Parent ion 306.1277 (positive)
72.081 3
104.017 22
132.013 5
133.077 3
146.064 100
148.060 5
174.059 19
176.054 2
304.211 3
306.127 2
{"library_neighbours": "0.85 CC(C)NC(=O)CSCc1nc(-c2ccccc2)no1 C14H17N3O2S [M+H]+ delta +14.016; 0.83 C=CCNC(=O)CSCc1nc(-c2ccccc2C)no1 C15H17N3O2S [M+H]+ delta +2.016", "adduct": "[M+H]+", "neutral_mass": "305.1198", "formula": "C15H19N3O2S", "smiles": "c1(CSCC(=O)NC(C)C)nc(-c2ccccc2C)no1", "instrument": "Bruker timsTOF Pro 2", "collision_energy": "20 eV", "ccs": "172.5"}
